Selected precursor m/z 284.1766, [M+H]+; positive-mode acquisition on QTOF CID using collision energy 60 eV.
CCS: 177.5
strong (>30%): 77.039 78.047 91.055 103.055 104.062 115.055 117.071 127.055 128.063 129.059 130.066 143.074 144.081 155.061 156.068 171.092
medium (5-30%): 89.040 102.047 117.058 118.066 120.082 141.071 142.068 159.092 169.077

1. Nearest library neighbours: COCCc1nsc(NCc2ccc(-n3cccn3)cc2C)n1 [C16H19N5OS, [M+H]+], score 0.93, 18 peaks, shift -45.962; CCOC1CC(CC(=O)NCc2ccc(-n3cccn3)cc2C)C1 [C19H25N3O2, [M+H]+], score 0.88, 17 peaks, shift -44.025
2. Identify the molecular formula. C17H21N3O
3. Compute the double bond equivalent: 9
4. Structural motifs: amide, benzene ring, pyrazole
5. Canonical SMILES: Cc1cc(-n2cccn2)ccc1CNC(=O)C(C)C1CC1
